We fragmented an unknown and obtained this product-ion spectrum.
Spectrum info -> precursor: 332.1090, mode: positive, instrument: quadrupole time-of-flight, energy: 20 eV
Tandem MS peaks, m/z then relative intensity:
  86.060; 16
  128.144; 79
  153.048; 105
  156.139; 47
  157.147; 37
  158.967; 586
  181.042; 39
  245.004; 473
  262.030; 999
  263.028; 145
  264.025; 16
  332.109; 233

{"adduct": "[M+H]+", "precursor_ion": "C15H23ClNO3S+", "fragments": "262.030 C10H13ClNO3S+; 245.004 C10H10ClO3S+; 158.967 C6H4ClOS+", "formula": "C15H22ClNO3S", "smiles": "CC(C)C(C)NC(=O)C(C)(C)S(=O)(=O)c1ccc(Cl)cc1"}
